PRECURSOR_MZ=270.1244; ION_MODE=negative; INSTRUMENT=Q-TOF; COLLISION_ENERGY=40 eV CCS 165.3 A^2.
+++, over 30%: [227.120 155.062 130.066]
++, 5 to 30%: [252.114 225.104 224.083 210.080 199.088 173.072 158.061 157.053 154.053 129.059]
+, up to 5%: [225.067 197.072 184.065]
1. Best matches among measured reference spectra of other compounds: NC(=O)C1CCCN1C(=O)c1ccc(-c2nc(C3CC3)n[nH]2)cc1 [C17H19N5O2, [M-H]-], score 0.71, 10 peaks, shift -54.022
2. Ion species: [M-H]-
3. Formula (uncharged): C15H17N3O2
4. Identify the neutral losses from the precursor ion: H2O (water) to 252.114, CHNO (isocyanic acid) to 227.120
5. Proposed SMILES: Cc1ccc2[nH]c(C(=O)N3CCCC3C(N)=O)cc2c1
